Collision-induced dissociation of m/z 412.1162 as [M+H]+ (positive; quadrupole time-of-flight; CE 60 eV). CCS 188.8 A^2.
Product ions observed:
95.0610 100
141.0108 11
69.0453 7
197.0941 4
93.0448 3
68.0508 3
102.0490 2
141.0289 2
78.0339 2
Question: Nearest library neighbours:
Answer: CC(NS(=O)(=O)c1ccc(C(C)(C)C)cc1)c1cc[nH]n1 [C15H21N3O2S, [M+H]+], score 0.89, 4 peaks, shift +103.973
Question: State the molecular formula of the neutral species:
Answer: C20H18ClN5O3
Question: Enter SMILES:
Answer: O=C(O)c1n[nH]c2ccc(NCc3ccc(OCCn4ccnc4)c(Cl)c3)cc12
